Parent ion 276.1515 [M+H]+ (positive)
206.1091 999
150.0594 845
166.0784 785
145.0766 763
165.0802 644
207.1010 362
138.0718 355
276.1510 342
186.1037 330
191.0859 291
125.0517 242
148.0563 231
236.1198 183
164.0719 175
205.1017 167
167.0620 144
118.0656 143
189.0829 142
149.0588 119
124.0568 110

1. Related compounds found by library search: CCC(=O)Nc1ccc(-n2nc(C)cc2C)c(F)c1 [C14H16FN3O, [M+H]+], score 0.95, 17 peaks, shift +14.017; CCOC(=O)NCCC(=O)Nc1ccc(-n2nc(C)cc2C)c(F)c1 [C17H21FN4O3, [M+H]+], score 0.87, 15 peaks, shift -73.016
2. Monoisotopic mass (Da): 275.1434
3. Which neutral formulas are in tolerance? C15H18FN3O (+3.0 ppm), C15H21N3S (-5.1 ppm), C10H18F5N3 (+7.8 ppm), C8H15F2N9 (+8.6 ppm), C10H21N5O2S (+9.5 ppm); 13 CHNOPSFCl formulas within 10 ppm
4. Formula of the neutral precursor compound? C15H18FN3O
5. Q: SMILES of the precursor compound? n1c(C)cc(C)n1-c1ccc(NC(=O)CCC)cc1F
6. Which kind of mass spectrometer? Bruker timsTOF Pro 2
7. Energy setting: 40 eV
8. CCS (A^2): 169.3
